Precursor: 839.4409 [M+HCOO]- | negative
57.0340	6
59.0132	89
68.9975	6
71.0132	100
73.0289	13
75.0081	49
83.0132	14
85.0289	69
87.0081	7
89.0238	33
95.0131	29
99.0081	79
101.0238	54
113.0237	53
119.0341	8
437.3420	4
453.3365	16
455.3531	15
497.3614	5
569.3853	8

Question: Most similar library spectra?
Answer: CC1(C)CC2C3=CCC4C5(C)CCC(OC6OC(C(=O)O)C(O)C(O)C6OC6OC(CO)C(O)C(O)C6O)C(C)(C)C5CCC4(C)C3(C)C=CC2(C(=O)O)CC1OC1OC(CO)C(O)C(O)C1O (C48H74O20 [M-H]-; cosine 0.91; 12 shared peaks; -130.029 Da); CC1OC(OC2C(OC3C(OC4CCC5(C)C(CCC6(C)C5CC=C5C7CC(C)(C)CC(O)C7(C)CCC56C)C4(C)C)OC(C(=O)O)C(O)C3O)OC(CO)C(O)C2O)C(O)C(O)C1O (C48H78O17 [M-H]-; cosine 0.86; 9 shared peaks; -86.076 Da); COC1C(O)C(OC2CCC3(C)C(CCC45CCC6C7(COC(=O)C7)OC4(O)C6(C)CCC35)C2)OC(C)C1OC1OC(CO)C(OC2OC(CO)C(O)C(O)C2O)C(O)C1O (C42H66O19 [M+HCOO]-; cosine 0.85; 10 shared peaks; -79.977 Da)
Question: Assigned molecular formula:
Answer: C42H66O14
Question: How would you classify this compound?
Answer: Lipids and lipid-like molecules / Prenol lipids
Question: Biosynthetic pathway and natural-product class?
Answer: Terpenoids > Triterpenoids > Oleanane triterpenoids
Question: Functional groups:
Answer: carboxylic acid, alcohol, glycoside
Question: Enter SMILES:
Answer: CC1(C)CCC2(C(=O)O)CCC3(C)C(=CCC4C5(C)CCC(OC6OC(C(=O)O)C(O)C(O)C6OC6OC(CO)C(O)C(O)C6O)C(C)(C)C5CCC43C)C2C1
Question: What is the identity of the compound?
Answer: Zingibroside R1
Question: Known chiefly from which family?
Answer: Araliaceae
Question: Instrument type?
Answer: Orbitrap ID-X
Question: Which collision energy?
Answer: 60% (normalized)
